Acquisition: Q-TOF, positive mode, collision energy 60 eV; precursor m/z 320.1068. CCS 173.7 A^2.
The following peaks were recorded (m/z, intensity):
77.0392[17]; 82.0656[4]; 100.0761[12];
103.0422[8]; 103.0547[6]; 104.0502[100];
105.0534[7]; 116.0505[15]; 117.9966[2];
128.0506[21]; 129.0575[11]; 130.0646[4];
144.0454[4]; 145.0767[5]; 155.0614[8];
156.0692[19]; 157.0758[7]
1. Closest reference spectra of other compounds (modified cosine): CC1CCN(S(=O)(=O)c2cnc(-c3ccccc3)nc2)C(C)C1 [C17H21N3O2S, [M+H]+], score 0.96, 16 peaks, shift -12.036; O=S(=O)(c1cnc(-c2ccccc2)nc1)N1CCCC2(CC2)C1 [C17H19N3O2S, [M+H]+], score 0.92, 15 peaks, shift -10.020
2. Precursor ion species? [M+H]+
3. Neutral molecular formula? C15H17N3O3S
4. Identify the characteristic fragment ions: 77.0392 = phenyl
5. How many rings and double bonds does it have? 9
6. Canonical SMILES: O=S(=O)(c1cnc(-c2ccccc2)nc1)N1CCCC1CO
7. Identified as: [(2S)-1-[(2-phenylpyrimidin-5-yl)sulfonyl]pyrrolidin-2-yl]methanol
